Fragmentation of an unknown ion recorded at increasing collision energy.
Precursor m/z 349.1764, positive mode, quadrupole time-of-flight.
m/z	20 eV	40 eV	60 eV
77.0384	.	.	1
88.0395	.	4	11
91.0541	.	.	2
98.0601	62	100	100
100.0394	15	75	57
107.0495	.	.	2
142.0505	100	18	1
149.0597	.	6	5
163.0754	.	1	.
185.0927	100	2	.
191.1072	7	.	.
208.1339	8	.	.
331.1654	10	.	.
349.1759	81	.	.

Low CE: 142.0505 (C6H8NO3+) most intense. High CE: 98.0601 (C5H8NO+) most intense.
Ion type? [M+H]+. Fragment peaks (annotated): 331.1654 C18H23N2O4+, 185.0927 C8H13N2O3+, 142.0505 C6H8NO3+, 100.0394 C4H6NO2+, 98.0601 C5H8NO+, 88.0395 C3H6NO2+. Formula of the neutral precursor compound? C18H24N2O5. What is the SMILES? CC1(C)Cc2cccc(OCCNC(=O)CCN3CCOC3=O)c2O1.
